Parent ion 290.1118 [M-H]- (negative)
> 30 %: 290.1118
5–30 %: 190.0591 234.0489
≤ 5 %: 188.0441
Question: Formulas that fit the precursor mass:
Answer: C10H13N9O2 (-0.5 ppm), C12H16F3N3O2 (-1.3 ppm), C15H15F2N3O (+2.6 ppm), C9H17N5O6 (+4.1 ppm); 10 CHNOPSFCl formulas within 5 ppm
Question: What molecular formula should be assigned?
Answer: C12H16F3N3O2
Question: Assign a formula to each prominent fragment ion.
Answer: 190.0591 C7H7F3N3-
Question: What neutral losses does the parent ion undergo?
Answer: C5H8O2 (a Boc group, as isobutene + CO2) to 190.0591
Question: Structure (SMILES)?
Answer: CC(C)(C)OC(=O)N1CCc2c(C(F)(F)F)n[nH]c2C1
Question: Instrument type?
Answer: Orbitrap ID-X
Question: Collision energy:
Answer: NCE 20
